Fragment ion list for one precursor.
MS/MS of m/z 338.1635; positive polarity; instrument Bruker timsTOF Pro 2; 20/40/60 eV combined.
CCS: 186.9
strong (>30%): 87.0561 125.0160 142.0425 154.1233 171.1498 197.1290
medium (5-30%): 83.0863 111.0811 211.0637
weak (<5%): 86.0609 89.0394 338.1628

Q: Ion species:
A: [M+H]+
Q: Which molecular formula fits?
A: C17H24ClN3O2
Q: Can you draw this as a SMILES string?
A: O=C(CC1CCCC1)NCCNC(=O)NCc1ccccc1Cl
